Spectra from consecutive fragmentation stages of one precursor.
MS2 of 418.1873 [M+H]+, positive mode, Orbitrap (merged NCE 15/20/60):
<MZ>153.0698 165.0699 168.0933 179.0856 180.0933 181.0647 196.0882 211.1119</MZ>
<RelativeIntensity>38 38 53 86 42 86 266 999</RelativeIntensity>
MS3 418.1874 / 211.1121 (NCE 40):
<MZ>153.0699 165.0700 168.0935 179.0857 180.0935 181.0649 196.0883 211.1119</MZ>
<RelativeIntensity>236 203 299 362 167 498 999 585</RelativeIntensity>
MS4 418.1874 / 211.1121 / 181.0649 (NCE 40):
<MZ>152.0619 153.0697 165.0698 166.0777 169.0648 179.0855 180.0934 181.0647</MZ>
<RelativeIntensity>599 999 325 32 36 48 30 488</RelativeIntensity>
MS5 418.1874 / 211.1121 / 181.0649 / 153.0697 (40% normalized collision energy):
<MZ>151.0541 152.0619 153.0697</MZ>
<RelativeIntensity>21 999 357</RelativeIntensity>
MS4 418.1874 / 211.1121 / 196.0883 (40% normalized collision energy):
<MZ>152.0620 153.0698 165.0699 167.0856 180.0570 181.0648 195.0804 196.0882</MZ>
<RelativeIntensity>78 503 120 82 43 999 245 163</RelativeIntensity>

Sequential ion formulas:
C23H24N5O3+, minus C8H9N5O2 gives C15H15O+, minus C2H6 gives C13H9O+, minus CO gives C12H9+
C23H24N5O3+, minus C8H9N5O2 gives C15H15O+, minus CH3 gives C14H12O+
{"formula": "C23H23N5O3", "smiles": "COc1ccc(C(NC(=O)NCc2nc(-c3ccco3)n[nH]2)c2ccc(C)cc2)cc1"}
